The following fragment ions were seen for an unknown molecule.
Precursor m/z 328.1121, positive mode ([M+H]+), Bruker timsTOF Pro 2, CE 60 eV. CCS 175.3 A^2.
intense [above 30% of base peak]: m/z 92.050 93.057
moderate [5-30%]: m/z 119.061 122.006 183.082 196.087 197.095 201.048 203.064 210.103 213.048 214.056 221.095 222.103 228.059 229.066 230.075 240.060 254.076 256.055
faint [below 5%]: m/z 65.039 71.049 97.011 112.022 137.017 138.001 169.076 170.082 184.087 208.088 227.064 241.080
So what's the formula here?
C17H17N3O2S
Best-matching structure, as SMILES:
Cc1ccn2c(NC(=O)C3CCCO3)c(-c3cccs3)nc2c1
